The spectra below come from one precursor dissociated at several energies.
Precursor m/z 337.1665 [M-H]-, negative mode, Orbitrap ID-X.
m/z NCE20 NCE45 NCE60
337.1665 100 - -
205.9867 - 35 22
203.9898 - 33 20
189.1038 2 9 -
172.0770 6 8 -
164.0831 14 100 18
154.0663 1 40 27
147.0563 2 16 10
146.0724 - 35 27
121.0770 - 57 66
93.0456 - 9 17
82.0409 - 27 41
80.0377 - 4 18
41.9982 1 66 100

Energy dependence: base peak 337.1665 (C19H21N4O2-) at low CE -> 41.9982 (CNO-) at high CE.
Question: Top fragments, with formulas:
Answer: 164.0831 C8H10N3O-, 154.0663 C11H8N-, 147.0563 C8H7N2O-, 146.0724 C8H8N3-, 121.0770 C7H9N2-, 93.0456 C5H5N2-, 80.0377 C4H4N2-, 41.9982 CNO-
Question: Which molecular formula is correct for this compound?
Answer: C19H22N4O2
Question: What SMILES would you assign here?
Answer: O=C(NC(CO)Cc1c[nH]c2ccccc12)C1CCc2nccn2C1
